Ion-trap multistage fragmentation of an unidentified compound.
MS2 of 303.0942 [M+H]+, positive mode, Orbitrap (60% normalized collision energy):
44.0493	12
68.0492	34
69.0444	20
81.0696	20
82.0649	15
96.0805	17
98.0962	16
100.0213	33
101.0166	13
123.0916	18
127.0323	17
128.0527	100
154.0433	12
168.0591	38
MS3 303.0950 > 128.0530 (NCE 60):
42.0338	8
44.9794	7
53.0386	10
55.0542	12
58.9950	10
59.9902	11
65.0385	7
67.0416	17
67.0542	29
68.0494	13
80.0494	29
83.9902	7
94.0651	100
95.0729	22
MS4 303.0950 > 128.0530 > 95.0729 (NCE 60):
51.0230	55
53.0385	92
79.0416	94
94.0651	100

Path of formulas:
C11H19N4O2S2+ -(C5H9N3O2S)-> C6H10NS+ -(HS)-> C6H9N+
Formula: C11H18N4O2S2
Smiles: NS(=O)(=O)CC1CCCN(c2nc(C3CC3)ns2)C1
